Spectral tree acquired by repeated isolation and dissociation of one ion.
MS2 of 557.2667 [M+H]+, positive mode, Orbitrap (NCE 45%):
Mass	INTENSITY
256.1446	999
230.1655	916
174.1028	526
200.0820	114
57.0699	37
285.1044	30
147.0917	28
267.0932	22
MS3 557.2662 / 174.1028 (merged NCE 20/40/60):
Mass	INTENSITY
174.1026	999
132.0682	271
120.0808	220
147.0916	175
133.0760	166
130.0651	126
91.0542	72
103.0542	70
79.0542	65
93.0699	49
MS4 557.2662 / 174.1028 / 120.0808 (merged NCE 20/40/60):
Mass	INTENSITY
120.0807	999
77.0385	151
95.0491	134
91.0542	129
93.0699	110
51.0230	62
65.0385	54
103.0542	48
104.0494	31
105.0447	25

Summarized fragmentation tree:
C31H34FN6O3+, minus C21H22FN3O3 gives C10H12N3+, minus C2H2N2 gives C8H10N+
1. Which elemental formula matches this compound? C31H33FN6O3
2. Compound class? Organoheterocyclic compounds > Azoles > Pyrazoles
3. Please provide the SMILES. Cc1ccc(-n2nc(C(C)(C)C)cc2NC(=O)NCc2cc(F)ccc2Oc2ccc3c(cnn3CCO)c2)cc1
4. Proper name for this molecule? Pexmetinib
